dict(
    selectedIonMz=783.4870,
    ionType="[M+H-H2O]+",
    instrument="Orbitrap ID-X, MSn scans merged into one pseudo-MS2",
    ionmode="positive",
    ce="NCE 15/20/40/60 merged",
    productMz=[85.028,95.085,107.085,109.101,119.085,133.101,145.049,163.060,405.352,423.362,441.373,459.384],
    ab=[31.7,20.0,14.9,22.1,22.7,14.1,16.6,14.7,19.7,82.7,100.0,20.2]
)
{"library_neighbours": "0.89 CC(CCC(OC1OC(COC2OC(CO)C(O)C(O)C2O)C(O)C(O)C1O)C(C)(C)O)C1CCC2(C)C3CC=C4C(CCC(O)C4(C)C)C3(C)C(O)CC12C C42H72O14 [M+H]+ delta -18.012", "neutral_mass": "800.4922", "formula": "C42H72O14", "precursor_ion": "C42H71O13+", "fragments": "459.384 C30H51O3+; 441.373 C30H49O2+; 423.362 C30H47O+; 405.352 C30H45+; 119.085 C9H11+; 109.101 C8H13+; 95.085 C7H11+; 85.028 C4H5O2+", "groups": "alcohol; glycoside; steroid-type tetracycle", "smiles": "CC(CCC(O)C(C)(C)O)C1CCC2(C)C3CC=C4C(CCC(OC5OC(COC6OC(CO)C(O)C(O)C6O)C(O)C(O)C5O)C4(C)C)C3(C)C(O)CC12C", "name": "Mogroside II-A2"}
